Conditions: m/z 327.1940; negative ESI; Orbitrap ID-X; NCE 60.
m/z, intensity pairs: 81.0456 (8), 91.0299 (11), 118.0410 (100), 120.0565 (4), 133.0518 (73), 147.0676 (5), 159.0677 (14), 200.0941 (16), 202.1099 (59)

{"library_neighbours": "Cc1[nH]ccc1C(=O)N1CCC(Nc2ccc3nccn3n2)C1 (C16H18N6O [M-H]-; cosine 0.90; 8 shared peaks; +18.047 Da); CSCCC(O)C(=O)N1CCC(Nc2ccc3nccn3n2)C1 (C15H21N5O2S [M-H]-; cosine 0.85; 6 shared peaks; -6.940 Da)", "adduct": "[M-H]-", "candidate_formulas": "C17H24N6O (+0.4 ppm), C9H28N8O3S (+2.3 ppm), C16H28F4O2 (-3.9 ppm); 12 CHNOPSFCl formulas within 5 ppm", "formula": "C17H24N6O", "precursor_ion": "C17H23N6O-", "fragments": "202.1099 C10H12N5-, 133.0518 C6H5N4-, 118.0410 C6H4N3-", "smiles": "CC1CCCC1NC(=O)N1CCC(Nc2ccc3nccn3n2)C1"}
